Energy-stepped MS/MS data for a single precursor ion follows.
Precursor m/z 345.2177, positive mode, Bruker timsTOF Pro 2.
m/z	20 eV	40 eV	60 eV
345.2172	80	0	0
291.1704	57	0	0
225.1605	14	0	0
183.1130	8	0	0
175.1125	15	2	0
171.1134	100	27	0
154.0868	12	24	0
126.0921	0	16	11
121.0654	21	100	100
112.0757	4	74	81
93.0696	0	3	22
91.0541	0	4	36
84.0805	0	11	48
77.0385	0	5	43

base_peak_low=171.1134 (C8H15N2O2+); base_peak_high=121.0654 (C8H9O+)
Give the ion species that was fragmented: [M+H]+. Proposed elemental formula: C20H28N2O3. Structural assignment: CC(=O)N1CCC(C(=O)NCc2ccc(C)cc2OCC2CC2)CC1.
